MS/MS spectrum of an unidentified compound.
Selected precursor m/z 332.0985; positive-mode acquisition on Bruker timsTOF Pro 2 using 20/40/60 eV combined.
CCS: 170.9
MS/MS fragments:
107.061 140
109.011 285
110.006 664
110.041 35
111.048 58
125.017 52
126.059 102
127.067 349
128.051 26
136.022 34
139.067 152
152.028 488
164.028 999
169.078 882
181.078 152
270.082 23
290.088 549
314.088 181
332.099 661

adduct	[M+H]+
formula	C15H14FN5OS
smiles	CC(=O)Nc1ccc(F)c(NCc2nc(-c3cccs3)n[nH]2)c1
